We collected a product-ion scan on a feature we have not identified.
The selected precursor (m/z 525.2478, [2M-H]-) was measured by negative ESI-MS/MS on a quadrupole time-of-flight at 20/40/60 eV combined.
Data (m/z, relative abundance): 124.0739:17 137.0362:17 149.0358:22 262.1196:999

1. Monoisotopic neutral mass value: 263.1270
2. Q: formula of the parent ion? C26H33N6O6-
3. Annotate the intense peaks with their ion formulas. 262.1196 C13H16N3O3-
4. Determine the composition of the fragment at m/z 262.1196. C13H16N3O3-
5. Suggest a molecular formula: C13H17N3O3
6. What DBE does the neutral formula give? 7
7. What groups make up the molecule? amide; pyridine; piperidine
8. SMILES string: NC(=O)CC1CCN(C(=O)c2ccc(O)nc2)CC1
